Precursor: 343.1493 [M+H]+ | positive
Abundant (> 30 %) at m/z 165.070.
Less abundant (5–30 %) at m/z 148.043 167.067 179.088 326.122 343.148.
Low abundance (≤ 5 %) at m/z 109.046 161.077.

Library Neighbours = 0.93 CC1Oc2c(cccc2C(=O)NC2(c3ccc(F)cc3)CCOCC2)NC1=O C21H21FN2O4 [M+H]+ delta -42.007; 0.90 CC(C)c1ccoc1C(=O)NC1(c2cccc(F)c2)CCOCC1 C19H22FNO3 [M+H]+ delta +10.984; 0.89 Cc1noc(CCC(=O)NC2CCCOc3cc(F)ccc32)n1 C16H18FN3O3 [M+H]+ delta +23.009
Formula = C16H23FN2O3S
Fragments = 326.122 C16H21FNO3S+, 179.088 C11H12FO+, 148.043 C5H10NO2S+
Diagnostic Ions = 109.046 = fluorobenzyl
Smiles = CC(CC(=O)N1CCCC1CS(N)(=O)=O)Cc1cccc(F)c1
Name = {1-[4-(3-fluorophenyl)-3-methylbutanoyl]pyrrolidin-2-yl}methanesulfonamide
Instrument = Bruker timsTOF Pro 2
Collision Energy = 20 eV
Ccs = 170.1
